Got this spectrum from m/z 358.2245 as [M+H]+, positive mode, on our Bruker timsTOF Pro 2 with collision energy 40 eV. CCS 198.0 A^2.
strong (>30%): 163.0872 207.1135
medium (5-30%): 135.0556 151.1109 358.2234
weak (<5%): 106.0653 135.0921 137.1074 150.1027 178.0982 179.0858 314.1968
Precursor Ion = C19H28N5O2+
Formula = C19H27N5O2
Smiles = CCn1nc(C(=O)NCc2ccnc(N(C)C)c2)c2c1C(C)OC(C)C2
